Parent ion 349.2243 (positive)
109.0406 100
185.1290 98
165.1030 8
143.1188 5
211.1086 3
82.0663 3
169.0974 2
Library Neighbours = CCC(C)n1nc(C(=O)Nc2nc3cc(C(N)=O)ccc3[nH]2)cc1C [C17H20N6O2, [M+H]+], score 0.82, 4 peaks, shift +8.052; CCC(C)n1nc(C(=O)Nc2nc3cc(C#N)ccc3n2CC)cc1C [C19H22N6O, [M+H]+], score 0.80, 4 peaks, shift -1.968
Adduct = [M+H]+
Candidate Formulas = C18H28N4O3 (+2.5 ppm), C13H29ClN8O (+5.0 ppm), C12H29N8O2P (+5.5 ppm), C13H26F2N8O (-7.9 ppm), C15H29F5N2O (-8.6 ppm); 21 CHNOPSFCl formulas within 10 ppm
Formula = C18H28N4O3
Fragments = 185.1290 C9H17N2O2+, 165.1030 C9H13N2O+, 109.0406 C5H5N2O+
Groups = amide, piperidine, morpholine, pyrazole
Name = 1-[6-(1-tert-butyl-3-methyl-1H-pyrazole-4-carbonyl)-octahydro-2H-pyrido[4,3-b][1,4]oxazin-4-yl]ethan-1-one
Smiles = CC(=O)N1CCOC2CCN(C(=O)c3cn(C(C)(C)C)nc3C)CC21
Instrument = Bruker timsTOF Pro 2
Collision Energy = 40 eV
Ccs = 184.6
